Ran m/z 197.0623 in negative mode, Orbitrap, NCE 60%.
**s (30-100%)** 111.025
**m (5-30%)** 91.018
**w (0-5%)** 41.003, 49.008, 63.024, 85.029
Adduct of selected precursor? [M-H]-. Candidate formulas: C10H11FO3 (+1.8 ppm), C8H13F3S (+2.9 ppm), C6H10N6S (+4.1 ppm); 5 CHNOPSFCl formulas within 5 ppm. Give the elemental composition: C10H11FO3. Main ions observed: 111.025 C6H4FO-; 91.018 C6H3O-; 41.003 C2HO-. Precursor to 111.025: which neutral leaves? C4H6O2. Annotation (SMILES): c1(OC(C)(C)C(=O)O)ccc(F)cc1.
